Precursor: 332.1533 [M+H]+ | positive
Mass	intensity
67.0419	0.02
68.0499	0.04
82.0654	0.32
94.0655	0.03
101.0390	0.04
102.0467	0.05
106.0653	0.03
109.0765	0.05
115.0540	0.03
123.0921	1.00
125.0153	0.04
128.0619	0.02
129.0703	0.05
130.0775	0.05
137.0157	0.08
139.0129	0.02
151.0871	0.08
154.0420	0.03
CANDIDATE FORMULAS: C18H22ClN3O (+2.7 ppm), C8H23ClFN9S (-2.9 ppm), C19H17N5O (+8.2 ppm); 44 CHNOPSFCl formulas within 10 ppm
FORMULA: C18H22ClN3O
FRAGMENTS: 151.0871 C8H11N2O+; 137.0157 C8H6Cl+; 123.0921 C7H11N2+; 109.0765 C6H9N2+; 82.0654 C5H8N+
GROUPS: amide; benzene ring; pyrazole; aryl chloride
SMILES: Cc1nn(C)c(C)c1CC(=O)NC1(c2ccc(Cl)cc2)CCC1
INSTRUMENT: Bruker timsTOF Pro 2
COLLISION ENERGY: 60 eV
CCS: 182.5
